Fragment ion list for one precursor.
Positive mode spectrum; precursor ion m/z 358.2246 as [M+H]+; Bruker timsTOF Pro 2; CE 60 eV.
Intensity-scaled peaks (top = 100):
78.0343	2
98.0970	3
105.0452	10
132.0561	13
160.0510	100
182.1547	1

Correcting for [M+H]+, the parent compound comes out at 358.2246 - 1.0073 = 357.2173 Da.
29 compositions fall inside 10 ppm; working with C19H27N5O2 (+2.4 ppm; RDBE 9).
Main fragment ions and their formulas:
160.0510 C8H6N3O+, loss of C11H22N2O
132.0561 C7H6N3+, loss of C12H22N2O2
Fragment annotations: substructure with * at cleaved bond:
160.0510 *C(=O)c1cnn2ccc(C)nc12
132.0561 *c1cnn2ccc(C)nc12
So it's Cc1ccn2ncc(C(=O)NCC3CCN(C4CCOCC4)CC3)c2n1, which fits C19H27N5O2.
